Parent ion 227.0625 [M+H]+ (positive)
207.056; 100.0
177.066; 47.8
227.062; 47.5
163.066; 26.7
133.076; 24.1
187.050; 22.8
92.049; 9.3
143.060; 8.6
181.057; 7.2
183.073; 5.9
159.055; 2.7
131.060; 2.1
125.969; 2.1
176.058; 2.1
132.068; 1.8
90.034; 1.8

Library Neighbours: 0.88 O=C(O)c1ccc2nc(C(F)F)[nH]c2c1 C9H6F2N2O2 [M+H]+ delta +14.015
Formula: C10H8F2N2O2
Fragments: 207.056 C10H8FN2O2+; 177.066 C9H9N2O2+; 163.066 C9H8FN2+
Neutral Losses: FH (hydrogen fluoride) to 207.056
Smiles: Cn1c(C(F)F)nc2cc(C(=O)O)ccc21
Instrument: Orbitrap ID-X
Collision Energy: 45% (normalized)
